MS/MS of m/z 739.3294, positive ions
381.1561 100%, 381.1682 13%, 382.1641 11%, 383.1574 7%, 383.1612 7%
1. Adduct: [2M+Na]+
2. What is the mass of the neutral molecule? 358.1693
3. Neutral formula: C20H23FN2O3
4. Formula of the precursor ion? C40H46F2N4NaO6+
5. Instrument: Bruker timsTOF Pro 2
6. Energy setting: 20 eV
7. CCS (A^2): 259.0
